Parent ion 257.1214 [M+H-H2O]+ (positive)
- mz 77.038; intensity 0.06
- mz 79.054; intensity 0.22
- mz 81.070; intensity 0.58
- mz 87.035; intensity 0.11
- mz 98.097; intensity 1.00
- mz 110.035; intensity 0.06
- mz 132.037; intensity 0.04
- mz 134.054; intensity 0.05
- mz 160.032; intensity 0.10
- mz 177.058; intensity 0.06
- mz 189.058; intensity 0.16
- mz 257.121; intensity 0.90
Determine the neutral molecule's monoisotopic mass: 274.1241. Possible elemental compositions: C11H16F2N4O2 (+2.0 ppm), C13H22O4S (+2.9 ppm), C6H17ClF2N8 (+5.1 ppm); 16 CHNOPSFCl formulas within 10 ppm. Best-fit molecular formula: C11H16F2N4O2. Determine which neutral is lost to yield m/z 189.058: C5H8. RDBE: 5. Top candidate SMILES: O=C(NCC1CCCC1O)Nc1cnn(C(F)F)c1. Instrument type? Bruker timsTOF Pro 2. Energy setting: stepped 20/40/60 eV. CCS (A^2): 157.8.
